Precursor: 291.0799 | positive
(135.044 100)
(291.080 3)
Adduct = [M+H]+
Candidate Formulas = C14H14N2O3S (+0.4 ppm), C14H11F5O (-1.3 ppm), C22H10O (-1.9 ppm), C14H12ClFN4 (-2.9 ppm); 27 CHNOPSFCl formulas within 5 ppm
Formula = C14H14N2O3S
Precursor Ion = C14H15N2O3S+
Fragments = 135.044 C8H7O2+
Smiles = COc1ccccc1C(=O)Nc1nc2c(s1)COCC2
Instrument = Orbitrap ID-X
Collision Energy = NCE 30%
